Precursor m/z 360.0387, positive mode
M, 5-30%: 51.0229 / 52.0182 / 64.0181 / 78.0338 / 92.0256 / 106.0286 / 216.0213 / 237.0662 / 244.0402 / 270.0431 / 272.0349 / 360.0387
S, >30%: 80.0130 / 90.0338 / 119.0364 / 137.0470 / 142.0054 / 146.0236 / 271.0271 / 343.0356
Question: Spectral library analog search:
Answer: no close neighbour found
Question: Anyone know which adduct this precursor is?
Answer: [M+H]+
Question: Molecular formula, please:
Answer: C16H10ClN3O5
Question: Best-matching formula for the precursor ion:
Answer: C16H11ClN3O5+
Question: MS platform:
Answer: Orbitrap ID-X, MSn scans merged into one pseudo-MS2
Question: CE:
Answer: NCE 20/30/40/60 merged
